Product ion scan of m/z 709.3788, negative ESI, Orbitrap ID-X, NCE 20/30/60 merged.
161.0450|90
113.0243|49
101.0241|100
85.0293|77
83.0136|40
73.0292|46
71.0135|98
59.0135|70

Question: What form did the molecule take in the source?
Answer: [M+HCOO]-
Question: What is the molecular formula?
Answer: C36H56O11
Question: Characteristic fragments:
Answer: 113.0243 = hexuronic-acid or hexose ring fragment; 59.0135 = acetate or sugar cross-ring ion
Question: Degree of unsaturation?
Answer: 9
Question: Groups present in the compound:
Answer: ketone; alcohol; glycoside; steroid-type tetracycle
Question: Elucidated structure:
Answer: C=C(C)CCC(=O)C(C)(O)C1C(O)CC2(C)C3CC=C4C(CC(O)C(OC5OC(CO)C(O)C(O)C5O)C4(C)C)C3(C)C(=O)CC12C
